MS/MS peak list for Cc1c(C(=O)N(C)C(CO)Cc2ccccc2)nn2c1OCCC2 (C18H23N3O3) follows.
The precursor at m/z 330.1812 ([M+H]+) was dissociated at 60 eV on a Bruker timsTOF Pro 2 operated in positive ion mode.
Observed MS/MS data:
80.0133 21 C4H2NO+
82.0291 8 C4H4NO+
91.0544 29 C7H7+
109.0403 19 C5H5N2O+
109.0763 2 C6H9N2+
117.0700 3 C9H9+
137.0354 10 C6H5N2O2+
165.0663 100 C8H9N2O2+
Collision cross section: 175.8
